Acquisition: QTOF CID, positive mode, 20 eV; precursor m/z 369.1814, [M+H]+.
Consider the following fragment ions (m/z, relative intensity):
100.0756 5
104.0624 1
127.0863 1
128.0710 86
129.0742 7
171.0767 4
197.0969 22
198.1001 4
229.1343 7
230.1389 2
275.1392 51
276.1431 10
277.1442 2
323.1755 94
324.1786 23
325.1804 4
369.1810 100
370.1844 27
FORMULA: C21H24N2O4
SMILES: O=C(CN1CCCC1C(=O)O)NCc1ccc(COc2ccccc2)cc1
